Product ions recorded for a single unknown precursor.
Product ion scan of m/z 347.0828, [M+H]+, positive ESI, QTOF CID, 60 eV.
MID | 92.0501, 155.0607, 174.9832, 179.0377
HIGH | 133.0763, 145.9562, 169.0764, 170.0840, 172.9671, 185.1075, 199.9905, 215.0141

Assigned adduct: [M+H]+. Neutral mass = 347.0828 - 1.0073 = 346.0755 Da.
Formula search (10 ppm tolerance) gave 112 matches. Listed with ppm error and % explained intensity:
C11H13F2N6O3P +0.1 ppm, 93%
C12H13ClF2N6O2 -0.4 ppm, 93%
C17H16Cl2N4 +0.9 ppm, 100%
C12H15FN4O5S +2.3 ppm, 100%
C8H14F3N6O4P -3.2 ppm, 93%
Rather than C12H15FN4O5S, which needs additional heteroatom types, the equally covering C17H16Cl2N4 is selected (+0.9 ppm, RDBE 11).
Breaking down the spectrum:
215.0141 C9H9Cl2N2+, loss of C8H8N2
199.9905 C8H6Cl2N2+, loss of C9H11N2
185.1075 C12H13N2+, loss of C5H4Cl2N2
172.9671 C6H3Cl2N2+, loss of C11H14N2
170.0840 C11H10N2+, loss of C6H7Cl2N2
169.0764 C11H9N2+, loss of C6H8Cl2N2
155.0607 C10H7N2+, loss of C7H10Cl2N2
145.9562 C5H2Cl2N+, loss of C12H15N3
133.0763 C8H9N2+, loss of C9H8Cl2N2
The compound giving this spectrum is 2-[1-(3,5-dichloropyridin-2-yl)pyrrolidin-2-yl]-1-methyl-1H-1,3-benzodiazole, C17H16Cl2N4, SMILES n1(C)c(C2CCCN2c2ncc(Cl)cc2Cl)nc2ccccc21.
